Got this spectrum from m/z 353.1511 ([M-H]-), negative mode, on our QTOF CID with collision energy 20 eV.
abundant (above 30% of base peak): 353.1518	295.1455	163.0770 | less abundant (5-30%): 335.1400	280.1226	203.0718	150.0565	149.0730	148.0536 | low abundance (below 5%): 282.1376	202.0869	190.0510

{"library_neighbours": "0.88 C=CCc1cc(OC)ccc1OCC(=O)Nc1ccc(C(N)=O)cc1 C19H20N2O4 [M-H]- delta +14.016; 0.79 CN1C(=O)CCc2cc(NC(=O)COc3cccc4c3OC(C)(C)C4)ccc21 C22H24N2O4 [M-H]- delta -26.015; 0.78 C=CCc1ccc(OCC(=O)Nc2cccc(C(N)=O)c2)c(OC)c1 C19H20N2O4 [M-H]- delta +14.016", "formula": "C20H22N2O4", "precursor_ion": "C20H21N2O4-", "smiles": "C=CCc1cc(OC)ccc1OCC(=O)Nc1cccc(C(=O)NC)c1"}
